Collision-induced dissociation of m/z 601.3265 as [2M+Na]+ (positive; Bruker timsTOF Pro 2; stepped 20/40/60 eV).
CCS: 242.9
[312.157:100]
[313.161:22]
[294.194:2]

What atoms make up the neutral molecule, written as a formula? C17H23NO3
